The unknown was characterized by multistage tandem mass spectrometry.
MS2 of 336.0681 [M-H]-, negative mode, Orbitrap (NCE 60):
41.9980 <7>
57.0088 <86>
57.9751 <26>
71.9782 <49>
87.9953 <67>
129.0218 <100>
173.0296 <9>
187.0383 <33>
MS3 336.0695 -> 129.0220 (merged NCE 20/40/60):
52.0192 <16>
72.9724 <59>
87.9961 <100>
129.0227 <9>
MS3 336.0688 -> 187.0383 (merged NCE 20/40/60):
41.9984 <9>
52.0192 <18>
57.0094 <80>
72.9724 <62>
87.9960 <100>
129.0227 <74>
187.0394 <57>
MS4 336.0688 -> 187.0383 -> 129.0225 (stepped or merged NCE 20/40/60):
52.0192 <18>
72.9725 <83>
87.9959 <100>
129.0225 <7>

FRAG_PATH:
C14H15ClN5OS- -(C9H9N3OS)-> C5H6ClN2-
C14H15ClN5OS- -(C8H7NS)-> C6H8ClN4O- -(CH2N2O)-> C5H6ClN2-
Which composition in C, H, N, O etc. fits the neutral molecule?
C14H16ClN5OS
In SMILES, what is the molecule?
Cc1nn(C)c(C(=O)NNC(=S)NCc2ccccc2)c1Cl
